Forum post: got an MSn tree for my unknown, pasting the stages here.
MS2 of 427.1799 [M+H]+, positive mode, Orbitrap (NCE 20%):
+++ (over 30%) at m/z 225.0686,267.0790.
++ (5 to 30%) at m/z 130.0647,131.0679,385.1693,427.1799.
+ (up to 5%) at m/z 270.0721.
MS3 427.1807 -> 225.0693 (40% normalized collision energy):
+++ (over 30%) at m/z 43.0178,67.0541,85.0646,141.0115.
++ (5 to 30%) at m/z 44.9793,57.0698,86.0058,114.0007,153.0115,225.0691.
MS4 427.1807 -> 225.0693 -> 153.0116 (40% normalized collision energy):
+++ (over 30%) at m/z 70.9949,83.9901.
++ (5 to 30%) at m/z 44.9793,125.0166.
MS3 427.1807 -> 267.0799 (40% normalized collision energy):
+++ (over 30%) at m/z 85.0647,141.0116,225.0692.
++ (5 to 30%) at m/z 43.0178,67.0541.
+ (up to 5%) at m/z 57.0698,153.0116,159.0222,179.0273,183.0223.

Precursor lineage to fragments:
C22H27N4O3S+ -(C12H14N2O)-> C10H13N2O2S+ -(C4H8O)-> C6H5N2OS+
C22H27N4O3S+ -(C10H12N2)-> C12H15N2O3S+
formula: C22H26N4O3S
class: Indoles and derivatives / Indoles
smiles: c12ccccc1c(CCNC(=O)c1sc(N(CC3CCCO3)C(C)=O)nc1C)c[nH]2
